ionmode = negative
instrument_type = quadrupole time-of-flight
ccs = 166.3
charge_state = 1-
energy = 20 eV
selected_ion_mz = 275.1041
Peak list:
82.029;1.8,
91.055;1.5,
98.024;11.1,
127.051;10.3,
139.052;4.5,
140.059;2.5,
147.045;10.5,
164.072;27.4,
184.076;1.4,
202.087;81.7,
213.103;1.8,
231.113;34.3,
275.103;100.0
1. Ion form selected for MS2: [M-H]-
2. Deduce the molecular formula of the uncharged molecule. C14H16N2O4
3. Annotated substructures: carboxylic acid; amide; lactam; benzene ring
4. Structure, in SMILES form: O=C1CC(C(=O)NC(Cc2ccccc2)C(=O)O)CN1
5. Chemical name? (2R)-2-[(5-oxopyrrolidin-3-yl)formamido]-3-phenylpropanoic acid
